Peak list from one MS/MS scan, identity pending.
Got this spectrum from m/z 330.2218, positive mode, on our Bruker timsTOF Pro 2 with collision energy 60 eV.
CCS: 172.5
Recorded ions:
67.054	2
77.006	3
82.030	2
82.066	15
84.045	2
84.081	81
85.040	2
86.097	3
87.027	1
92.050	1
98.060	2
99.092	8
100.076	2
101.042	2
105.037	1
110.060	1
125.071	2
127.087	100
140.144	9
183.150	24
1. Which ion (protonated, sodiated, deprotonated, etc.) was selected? [M+H]+
2. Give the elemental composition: C16H31N3O2S
3. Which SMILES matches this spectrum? CC(C)CN1CCCC1CNC(=O)N1CCS(=O)CC(C)C1
